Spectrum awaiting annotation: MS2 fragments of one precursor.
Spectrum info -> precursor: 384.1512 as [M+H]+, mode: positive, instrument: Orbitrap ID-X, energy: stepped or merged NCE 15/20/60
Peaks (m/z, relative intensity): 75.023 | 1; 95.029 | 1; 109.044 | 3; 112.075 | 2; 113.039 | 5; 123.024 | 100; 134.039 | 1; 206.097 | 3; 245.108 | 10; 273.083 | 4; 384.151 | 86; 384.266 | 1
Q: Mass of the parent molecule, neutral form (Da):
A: 383.1445
Q: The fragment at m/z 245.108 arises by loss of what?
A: C7H6FNO
Q: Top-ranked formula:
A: C21H19F2N3O2
Q: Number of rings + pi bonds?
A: 13
Q: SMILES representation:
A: O=C(c1ccc(F)cc1)N1CCCC(c2nnc(Cc3ccc(F)cc3)o2)C1
